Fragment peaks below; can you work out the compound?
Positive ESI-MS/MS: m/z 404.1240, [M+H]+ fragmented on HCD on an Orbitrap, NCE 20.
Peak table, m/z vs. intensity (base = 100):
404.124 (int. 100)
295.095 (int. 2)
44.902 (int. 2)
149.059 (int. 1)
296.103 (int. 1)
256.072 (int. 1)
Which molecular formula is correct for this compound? C22H17N3O5
What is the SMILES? C1Oc2ccccc2OC1Cn1cc(NC(=O)c2cc(=O)c3ccccc3o2)cn1
